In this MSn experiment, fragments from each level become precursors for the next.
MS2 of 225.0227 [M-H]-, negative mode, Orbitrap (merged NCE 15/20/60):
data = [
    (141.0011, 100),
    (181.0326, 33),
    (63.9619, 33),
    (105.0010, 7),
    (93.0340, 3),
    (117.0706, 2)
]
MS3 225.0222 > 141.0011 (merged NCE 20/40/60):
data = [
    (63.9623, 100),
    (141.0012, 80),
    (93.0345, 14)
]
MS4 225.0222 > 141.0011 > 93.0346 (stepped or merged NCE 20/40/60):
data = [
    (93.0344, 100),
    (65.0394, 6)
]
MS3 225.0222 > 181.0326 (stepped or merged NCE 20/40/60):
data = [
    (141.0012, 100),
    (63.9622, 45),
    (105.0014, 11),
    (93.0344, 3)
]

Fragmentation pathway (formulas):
C10H9O4S- -(C4H4O2)-> C6H5O2S- -(OS)-> C6H5O-
C10H9O4S- -(CO2)-> C9H9O2S-
formula: C10H10O4S
smiles: O=C(O)C1(S(=O)(=O)c2ccccc2)CC1
